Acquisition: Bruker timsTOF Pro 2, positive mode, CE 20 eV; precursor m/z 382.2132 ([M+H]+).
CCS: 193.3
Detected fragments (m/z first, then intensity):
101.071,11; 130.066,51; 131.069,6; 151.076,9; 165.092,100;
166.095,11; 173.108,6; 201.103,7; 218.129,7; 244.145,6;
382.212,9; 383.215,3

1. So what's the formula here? C22H27N3O3
2. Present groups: methoxy, urea, benzene ring, indole
3. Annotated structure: CCN(Cc1ccc2[nH]ccc2c1)C(=O)NC(C)c1ccc(OC)c(OC)c1
4. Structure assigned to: 1-[1-(3,4-dimethoxyphenyl)ethyl]-3-ethyl-3-[(1H-indol-5-yl)methyl]urea
